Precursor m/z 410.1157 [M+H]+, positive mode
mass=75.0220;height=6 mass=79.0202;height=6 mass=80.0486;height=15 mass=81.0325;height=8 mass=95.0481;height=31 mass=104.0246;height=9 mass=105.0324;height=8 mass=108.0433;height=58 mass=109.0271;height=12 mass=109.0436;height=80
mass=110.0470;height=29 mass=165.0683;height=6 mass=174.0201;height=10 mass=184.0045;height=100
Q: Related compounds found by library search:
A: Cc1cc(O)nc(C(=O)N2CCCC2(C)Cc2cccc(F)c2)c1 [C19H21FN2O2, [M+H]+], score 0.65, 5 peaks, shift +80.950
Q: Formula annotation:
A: C21H19N3O4S
Q: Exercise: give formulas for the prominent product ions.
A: 108.0433 C6H6NO+, 95.0481 C6H7O+, 81.0325 C5H5O+, 80.0486 C5H6N+, 75.0220 C6H3+
Q: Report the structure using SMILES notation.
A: Cc1ccc(-c2noc(-c3cccc(S(=O)(=O)NCc4ccc(C)o4)c3)n2)cc1
Q: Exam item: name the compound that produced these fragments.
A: N-[(5-METHYLFURAN-2-YL)METHYL]-3-[3-(4-METHYLPHENYL)-1,2,4-OXADIAZOL-5-YL]BENZENE-1-SULFONAMIDE
Q: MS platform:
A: Orbitrap ID-X
Q: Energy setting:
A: 60% (normalized)
